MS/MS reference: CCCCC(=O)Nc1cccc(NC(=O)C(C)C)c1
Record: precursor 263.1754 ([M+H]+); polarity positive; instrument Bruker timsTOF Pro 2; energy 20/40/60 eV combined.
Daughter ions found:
109.077 100
263.176 74
179.119 51
92.050 34
193.135 29
245.165 20
110.061 9
108.069 5
65.039 3
